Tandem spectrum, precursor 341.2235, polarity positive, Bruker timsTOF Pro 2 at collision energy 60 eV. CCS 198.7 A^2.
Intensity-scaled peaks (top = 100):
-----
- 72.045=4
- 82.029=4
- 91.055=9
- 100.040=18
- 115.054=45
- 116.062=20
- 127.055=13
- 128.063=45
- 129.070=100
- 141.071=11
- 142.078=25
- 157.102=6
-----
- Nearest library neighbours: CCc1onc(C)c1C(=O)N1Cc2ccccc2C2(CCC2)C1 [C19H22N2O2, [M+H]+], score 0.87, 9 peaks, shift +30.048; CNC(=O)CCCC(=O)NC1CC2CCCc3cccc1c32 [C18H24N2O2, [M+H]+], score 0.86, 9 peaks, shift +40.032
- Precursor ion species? [M+H]+
- What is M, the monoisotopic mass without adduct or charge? 340.2151
- Which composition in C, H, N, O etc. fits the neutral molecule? C21H28N2O2
- Fragment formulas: 142.078 C11H10+, 129.070 C10H9+, 128.063 C10H8+, 116.062 C9H8+, 115.054 C9H7+
- Inferred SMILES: O=C(CCC(=O)NC1CCCC1)NCC1C2CCc3ccccc3C21
